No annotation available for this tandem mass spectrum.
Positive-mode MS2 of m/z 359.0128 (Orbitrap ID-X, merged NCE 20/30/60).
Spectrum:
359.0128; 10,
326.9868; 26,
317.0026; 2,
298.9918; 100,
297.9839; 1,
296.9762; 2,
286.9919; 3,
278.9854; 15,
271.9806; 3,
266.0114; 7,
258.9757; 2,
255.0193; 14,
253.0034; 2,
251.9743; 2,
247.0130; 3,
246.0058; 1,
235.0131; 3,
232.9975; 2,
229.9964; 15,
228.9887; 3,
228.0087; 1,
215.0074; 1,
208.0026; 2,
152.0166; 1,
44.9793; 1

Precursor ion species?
[M+H]+
Anyone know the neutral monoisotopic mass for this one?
358.0058
Which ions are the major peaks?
326.9868 C13H6F3N2OS2+; 298.9918 C12H6F3N2S2+; 278.9854 C12H5F2N2S2+; 271.9806 C11H5F3NS2+; 229.9964 C11H6N2S2+
What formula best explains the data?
C14H9F3N2O2S2
Note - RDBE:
10
Functional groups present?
ester; methoxy; nitrile; thioether; pyridine; thiophene; trifluoromethyl
Proposed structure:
COC(=O)c1cc(C(F)(F)F)nc(SCc2cccs2)c1C#N
